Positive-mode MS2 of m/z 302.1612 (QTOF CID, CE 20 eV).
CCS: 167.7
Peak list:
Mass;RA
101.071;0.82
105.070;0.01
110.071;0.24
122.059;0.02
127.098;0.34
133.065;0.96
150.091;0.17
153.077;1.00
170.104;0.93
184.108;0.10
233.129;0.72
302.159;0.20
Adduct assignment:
[M+H]+
Neutral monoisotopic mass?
301.1539
Formula, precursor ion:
C15H20N5O2+
Write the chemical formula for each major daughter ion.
233.129 C13H17N2O2+; 170.104 C6H12N5O+; 153.077 C6H9N4O+; 133.065 C9H9O+; 101.071 C4H9N2O+
Which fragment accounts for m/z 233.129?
C13H17N2O2+
What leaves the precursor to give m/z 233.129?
C2H3N3
Which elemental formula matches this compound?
C15H19N5O2
Index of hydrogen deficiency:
9
Moieties:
alcohol; urea; benzene ring
Enter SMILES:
O=C(NCCCn1cncn1)NC1c2ccccc2CC1O
